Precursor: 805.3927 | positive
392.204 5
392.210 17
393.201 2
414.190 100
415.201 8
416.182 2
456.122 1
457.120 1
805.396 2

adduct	[2M+Na]+
formula	C22H25N5O2
fragments	414.190 C22H25N5NaO2+
instrument	Bruker timsTOF Pro 2
collision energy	20 eV
ccs	276.7
